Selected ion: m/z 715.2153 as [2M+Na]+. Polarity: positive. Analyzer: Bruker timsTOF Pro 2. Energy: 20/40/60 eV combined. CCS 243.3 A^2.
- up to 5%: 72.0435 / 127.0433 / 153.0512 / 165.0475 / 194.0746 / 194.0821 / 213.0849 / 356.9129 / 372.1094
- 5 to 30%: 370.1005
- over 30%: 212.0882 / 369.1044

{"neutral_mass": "346.1129", "formula": "C18H16F2N2O3", "fragments": "212.0882 C11H12F2NO+", "name": "5-(2,5-difluorophenyl)-1-{[5-(furan-2-yl)-1,2-oxazol-3-yl]methyl}pyrrolidin-3-ol", "smiles": "OC1CC(c2cc(F)ccc2F)N(Cc2cc(-c3ccco3)on2)C1"}
